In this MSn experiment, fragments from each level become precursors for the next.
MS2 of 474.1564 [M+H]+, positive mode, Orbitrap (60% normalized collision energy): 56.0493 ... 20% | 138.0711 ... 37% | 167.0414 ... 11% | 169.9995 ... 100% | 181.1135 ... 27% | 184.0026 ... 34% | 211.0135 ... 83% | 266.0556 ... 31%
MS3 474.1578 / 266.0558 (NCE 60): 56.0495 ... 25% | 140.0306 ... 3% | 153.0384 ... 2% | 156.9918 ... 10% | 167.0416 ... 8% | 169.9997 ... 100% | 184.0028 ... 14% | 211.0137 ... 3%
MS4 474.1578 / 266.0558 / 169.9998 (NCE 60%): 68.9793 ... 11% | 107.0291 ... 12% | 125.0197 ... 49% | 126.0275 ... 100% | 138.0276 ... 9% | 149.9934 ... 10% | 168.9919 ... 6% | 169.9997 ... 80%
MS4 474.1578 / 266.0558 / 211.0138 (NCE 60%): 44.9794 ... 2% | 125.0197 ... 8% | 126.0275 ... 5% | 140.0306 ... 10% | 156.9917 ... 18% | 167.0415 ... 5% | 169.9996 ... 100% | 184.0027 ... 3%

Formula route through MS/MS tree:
C23H23F3N5OS+, minus C11H13FN2O gives C12H10F2N3S+, minus C3H5N gives C9H5F2N2S+
Formula	C23H22F3N5OS
Smiles	c1(C(c2sc3nc(CC)nn3c2O)N2CCN(c3ccc(F)cc3)CC2)ccc(F)c(F)c1
